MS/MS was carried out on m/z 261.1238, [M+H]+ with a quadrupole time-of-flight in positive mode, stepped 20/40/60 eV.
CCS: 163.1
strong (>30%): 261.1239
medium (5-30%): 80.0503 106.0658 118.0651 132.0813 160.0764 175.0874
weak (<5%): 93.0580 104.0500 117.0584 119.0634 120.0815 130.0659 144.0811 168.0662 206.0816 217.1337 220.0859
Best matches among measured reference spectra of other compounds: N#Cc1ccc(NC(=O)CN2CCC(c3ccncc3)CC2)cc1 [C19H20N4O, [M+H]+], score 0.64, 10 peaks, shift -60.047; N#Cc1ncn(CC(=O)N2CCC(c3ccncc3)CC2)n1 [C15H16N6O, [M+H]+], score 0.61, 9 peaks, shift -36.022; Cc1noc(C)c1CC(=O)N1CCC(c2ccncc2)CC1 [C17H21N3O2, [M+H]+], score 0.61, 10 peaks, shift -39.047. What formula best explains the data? C14H16N2O3. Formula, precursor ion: C14H17N2O3+. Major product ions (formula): 160.0764 C10H10NO+, 132.0813 C9H10N+, 118.0651 C8H8N+, 106.0658 C7H8N+, 80.0503 C5H6N+. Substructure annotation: carboxylic acid, lactam, pyridine. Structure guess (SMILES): O=C(O)C1CCC(=O)N(C2CC2)C1c1ccncc1.
